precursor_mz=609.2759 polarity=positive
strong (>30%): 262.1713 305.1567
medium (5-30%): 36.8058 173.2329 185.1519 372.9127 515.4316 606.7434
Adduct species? [2M+H]+. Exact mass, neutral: 304.1358. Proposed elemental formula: C15H20N4OS. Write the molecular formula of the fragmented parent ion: C30H41N8O2S2+. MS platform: Bruker timsTOF Pro 2. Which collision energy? 40 eV. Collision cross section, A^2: 233.0.
